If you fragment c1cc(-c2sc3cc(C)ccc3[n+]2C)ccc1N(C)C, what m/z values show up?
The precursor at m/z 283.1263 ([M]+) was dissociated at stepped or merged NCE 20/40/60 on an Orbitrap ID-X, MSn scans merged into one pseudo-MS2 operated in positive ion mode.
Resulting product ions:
78.0463 9 C6H6+
121.0106 31
122.0184 14
209.0294 6
224.0529 25 C14H10NS+
225.0607 5 C14H11NS+
226.0685 9 C14H12NS+
238.0685 6 C15H12NS+
239.0763 6 C15H13NS+
251.0638 21
252.0715 67 C15H12N2S+
253.0794 13 C15H13N2S+
267.0951 100 C16H15N2S+
268.1029 64 C16H16N2S+
283.1265 63 C17H19N2S+
